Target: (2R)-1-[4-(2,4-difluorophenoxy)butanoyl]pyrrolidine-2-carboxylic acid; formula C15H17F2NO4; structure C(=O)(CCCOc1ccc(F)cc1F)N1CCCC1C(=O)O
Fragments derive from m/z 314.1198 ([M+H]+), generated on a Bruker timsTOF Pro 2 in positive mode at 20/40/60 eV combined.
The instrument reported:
Big peaks: 314.121 [C15H18F2NO4+], 199.058 [C10H9F2O2+], 184.098, 116.071 [C5H10NO2+], 70.067 [C4H8N+] | Mid-size peaks: 268.115 [C14H16F2NO2+], 157.047 [C8H7F2O+], 143.031 [C7H5F2O+], 129.016 [C6H3F2O+], 114.056 [C5H8NO2+], 113.020 [C6H3F2+], 101.021 [C5H3F2+]
